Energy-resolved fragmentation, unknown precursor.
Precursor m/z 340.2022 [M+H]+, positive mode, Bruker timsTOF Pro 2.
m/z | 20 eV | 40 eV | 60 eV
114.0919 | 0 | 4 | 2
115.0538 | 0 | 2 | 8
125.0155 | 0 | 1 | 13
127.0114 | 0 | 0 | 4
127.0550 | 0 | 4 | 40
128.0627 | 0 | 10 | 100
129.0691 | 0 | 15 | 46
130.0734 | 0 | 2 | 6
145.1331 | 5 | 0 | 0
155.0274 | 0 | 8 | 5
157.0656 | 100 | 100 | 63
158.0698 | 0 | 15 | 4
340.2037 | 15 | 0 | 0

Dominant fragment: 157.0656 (C11H9O+) at low energy, 128.0627 (C10H8+) at high energy.
FRAGMENTS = 157.0656 C11H9O+; 128.0627 C10H8+; 127.0550 C10H7+
FORMULA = C20H25N3O2
SMILES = CN1C2CCC1CN(C(=O)NC(c1ccccc1)c1ccco1)CC2
